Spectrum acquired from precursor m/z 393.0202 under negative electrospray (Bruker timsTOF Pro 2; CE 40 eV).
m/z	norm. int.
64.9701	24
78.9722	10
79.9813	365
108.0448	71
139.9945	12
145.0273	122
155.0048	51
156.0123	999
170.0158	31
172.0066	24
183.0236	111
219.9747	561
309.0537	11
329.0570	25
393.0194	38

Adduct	[M-H]-
Neutral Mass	394.0269
Formula	C14H13F3N2O4S2
Rdbe	8
Smiles	c1(C(F)(F)F)ccc(CNS(=O)(=O)c2cccc(S(N)(=O)=O)c2)cc1
